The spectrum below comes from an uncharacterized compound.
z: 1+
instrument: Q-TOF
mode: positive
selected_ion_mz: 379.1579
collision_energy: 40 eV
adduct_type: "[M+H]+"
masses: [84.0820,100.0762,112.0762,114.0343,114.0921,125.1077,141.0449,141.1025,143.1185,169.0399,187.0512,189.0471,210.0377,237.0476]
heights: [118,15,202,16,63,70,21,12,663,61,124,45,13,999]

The [M+H]+ assignment implies a neutral mass of 379.1579 - 1.0073 = 378.1506 Da.
Formula: C18H20F2N4O3, +0.7 ppm, RDBE 10 (one of 106 candidates at 10 ppm).
Proposed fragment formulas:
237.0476 C11H7F2N2O2+, loss of C7H14N2O
143.1185 C7H15N2O+, loss of C11H6F2N2O2
125.1077 C7H13N2+, loss of C11H8F2N2O3
112.0762 C6H10NO+, loss of C12H11F2N3O2
84.0820 C5H10N+, loss of C13H11F2N3O3; tetrahydropyridinium (piperidine type)
Pieces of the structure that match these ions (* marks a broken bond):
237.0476 *C(=O)c1c[nH]nc1-c1cccc(OC(F)F)c1
143.1185 *N1CCCC(C(=O)NC)C1
84.0820 *C1CCCN(*)C1
Identified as 1-{3-[3-(difluoromethoxy)phenyl]-1H-pyrazole-4-carbonyl}-N-methylpiperidine-3-carboxamide (C18H20F2N4O3); SMILES: CNC(=O)C1CCCN(C(=O)c2c[nH]nc2-c2cccc(OC(F)F)c2)C1
